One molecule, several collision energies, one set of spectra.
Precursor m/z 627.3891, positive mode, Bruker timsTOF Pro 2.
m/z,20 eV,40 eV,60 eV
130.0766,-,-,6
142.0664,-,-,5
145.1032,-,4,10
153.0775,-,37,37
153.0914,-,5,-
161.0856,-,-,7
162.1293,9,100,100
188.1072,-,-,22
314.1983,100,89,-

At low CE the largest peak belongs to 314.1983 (C17H24N5O+); by high CE, 162.1293 (C11H16N+) is largest.
1. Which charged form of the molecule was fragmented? [2M+H]+
2. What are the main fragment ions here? 314.1983 C17H24N5O+; 162.1293 C11H16N+; 153.0775 C6H9N4O+
3. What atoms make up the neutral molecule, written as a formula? C17H23N5O
4. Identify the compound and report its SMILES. CCc1ccc2c(c1)CCN(C(=O)NCc1cn(CC)nn1)C2
